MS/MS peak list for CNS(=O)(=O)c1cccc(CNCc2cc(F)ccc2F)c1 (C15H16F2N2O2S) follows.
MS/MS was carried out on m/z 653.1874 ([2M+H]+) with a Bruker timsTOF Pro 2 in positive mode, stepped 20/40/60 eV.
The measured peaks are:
- >30%: 184.0421
- 5-30%: 184.0565 79.0553
- <5%: 146.1236
